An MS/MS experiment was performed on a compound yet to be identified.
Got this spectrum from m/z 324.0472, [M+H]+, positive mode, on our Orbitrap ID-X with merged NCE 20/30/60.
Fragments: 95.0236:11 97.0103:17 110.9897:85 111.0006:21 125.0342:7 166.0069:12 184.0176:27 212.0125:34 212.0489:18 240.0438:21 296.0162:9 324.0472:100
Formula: C13H13N3O3S2
Smiles: O(CC)C(=O)c1cnc(SCC(=O)c2cccs2)nc1N
